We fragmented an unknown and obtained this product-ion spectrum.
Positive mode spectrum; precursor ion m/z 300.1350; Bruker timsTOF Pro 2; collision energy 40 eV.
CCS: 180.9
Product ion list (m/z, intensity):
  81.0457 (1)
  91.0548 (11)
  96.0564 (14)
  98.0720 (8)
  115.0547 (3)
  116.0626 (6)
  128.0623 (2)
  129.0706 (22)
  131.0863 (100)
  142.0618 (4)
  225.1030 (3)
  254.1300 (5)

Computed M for [M+H]+: 300.1350 - 1.0073 = 299.1277
Of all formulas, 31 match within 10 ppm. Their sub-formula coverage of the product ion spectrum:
C13H18FN3O4 -1.4 ppm, 95%
C16H17N3O3 +2.4 ppm, 99%
C10H18N7O2P +5.9 ppm, 96%
C9H14FN9O2 +7.6 ppm, 96%
C11H15F2N7O -9.7 ppm, 97%
No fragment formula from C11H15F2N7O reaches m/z 142.0618, yet C16H17N3O3 explains it as C5H8N3O2+.
Consensus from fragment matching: C16H17N3O3 (+2.4 ppm error, RDBE 10).
Product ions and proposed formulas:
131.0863 C10H11+, loss of C6H7N3O3
129.0706 C10H9+, loss of C6H9N3O3
98.0720 C4H8N3+, loss of C12H10O3
96.0564 C4H6N3+, loss of C12H12O3
91.0548 C7H7+, loss of C9H11N3O3; benzyl/tropylium
The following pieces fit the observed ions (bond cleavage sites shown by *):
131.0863 *Cc1ccc2c(c1)CCC2
129.0706 *Cc1ccc2c(c1)CCC2
98.0720 *Cn1cc(N*)cn1
96.0564 *Cn1cc(N*)cn1
The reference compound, O=C(O)Cn1cc(NC(=O)Cc2ccc3c(c2)CCC3)cn1, has the formula C16H17N3O3.
